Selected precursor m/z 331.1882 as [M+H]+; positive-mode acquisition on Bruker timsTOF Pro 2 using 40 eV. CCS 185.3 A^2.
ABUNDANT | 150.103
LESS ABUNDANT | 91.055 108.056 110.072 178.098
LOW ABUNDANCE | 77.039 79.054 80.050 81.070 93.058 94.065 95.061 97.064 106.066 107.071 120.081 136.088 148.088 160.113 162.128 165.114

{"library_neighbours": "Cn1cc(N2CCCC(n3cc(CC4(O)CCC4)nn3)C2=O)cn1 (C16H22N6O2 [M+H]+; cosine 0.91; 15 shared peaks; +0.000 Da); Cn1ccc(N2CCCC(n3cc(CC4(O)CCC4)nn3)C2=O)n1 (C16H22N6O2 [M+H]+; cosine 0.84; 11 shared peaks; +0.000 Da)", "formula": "C16H22N6O2", "fragments": "178.098 C9H12N3O+, 150.103 C8H12N3+, 110.072 C5H8N3+", "smiles": "n1nc(CC(O)C2CC2)cn1C1CCCN(c2cnn(C)c2)C1=O", "name": "3-[4-(2-cyclopropyl-2-hydroxyethyl)-1H-1,2,3-triazol-1-yl]-1-(1-methyl-1H-pyrazol-4-yl)piperidin-2-one"}
